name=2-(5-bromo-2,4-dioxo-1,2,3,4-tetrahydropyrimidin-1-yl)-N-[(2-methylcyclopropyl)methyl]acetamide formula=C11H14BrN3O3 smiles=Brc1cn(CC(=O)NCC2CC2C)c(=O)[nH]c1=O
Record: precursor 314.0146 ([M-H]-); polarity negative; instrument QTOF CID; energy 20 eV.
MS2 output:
# Abundant (over 30%)
227.0179,271.0085,314.0140
# Less abundant (5 to 30%)
78.9182,191.0816
CCS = 231.0
